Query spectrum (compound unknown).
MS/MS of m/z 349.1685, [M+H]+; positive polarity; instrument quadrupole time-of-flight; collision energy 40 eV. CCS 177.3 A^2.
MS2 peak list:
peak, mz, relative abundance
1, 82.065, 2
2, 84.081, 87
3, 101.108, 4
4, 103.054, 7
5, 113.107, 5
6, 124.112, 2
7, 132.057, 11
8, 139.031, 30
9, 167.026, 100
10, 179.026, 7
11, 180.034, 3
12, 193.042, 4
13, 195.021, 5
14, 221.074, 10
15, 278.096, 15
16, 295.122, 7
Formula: C19H25ClN2O2. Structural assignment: O=C(C1COc2ccc(Cl)cc2C1)N1CCC(NCC2CC2)CC1. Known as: 1-(6-chloro-3,4-dihydro-2H-1-benzopyran-3-carbonyl)-N-(cyclopropylmethyl)piperidin-4-amine.
